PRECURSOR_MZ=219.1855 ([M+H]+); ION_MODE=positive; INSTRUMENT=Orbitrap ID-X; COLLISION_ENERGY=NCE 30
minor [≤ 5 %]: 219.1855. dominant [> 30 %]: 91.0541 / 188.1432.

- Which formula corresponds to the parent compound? C14H22N2
- Structure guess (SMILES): C1CC(C)C(NC)CN1Cc1ccccc1
- Compound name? 1-BENZYL-N,4-DIMETHYLPIPERIDIN-3-AMINE
